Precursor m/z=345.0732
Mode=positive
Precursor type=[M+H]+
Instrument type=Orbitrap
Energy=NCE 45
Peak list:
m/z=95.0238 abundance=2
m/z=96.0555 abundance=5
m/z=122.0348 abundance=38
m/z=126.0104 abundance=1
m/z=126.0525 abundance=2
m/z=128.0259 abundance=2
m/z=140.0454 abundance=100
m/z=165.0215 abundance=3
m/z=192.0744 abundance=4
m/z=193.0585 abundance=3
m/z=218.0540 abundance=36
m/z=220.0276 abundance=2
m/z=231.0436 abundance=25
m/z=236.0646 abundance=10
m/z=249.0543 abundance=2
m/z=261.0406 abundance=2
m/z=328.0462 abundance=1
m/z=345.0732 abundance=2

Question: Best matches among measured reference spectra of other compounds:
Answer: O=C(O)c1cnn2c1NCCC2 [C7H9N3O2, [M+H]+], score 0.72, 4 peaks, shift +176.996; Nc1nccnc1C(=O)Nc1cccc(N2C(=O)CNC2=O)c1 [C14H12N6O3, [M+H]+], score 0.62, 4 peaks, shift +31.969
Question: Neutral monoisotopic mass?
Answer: 344.0652
Question: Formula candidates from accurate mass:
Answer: C14H12ClF3N4O (+2.2 ppm), C13H12F3N4O2P (+2.7 ppm), C16H12N2O7 (+4.3 ppm); 59 CHNOPSFCl formulas within 5 ppm
Question: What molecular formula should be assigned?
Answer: C14H12ClF3N4O
Question: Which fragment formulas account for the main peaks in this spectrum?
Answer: 231.0436 C11H8ClN4+; 122.0348 C5H4N3O+; 96.0555 C4H6N3+
Question: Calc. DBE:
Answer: 9
Question: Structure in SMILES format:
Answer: O=C(Nc1ccc(Cl)cc1)c1cnn2c1NCCC2C(F)(F)F
